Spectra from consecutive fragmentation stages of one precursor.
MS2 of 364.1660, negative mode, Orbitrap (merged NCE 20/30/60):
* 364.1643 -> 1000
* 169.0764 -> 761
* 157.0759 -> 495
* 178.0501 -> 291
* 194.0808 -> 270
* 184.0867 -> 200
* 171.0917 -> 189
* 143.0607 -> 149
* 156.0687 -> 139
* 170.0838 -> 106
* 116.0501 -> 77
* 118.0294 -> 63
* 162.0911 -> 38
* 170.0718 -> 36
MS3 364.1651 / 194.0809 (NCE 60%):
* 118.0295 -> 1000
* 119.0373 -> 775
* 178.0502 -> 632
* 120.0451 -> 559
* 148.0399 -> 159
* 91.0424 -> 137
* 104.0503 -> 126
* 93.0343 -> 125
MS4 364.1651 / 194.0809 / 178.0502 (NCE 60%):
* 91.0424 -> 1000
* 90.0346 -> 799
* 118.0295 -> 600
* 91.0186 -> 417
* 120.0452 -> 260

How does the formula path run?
C21H22N3O3-, minus C11H10N2 gives C10H12NO3-, minus CH4 gives C9H8NO3-
{"adduct": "[M-H]-", "formula": "C21H23N3O3", "smiles": "COC(=O)c1cc(CNC(C)c2ncc(-c3ccccc3)[nH]2)ccc1OC"}
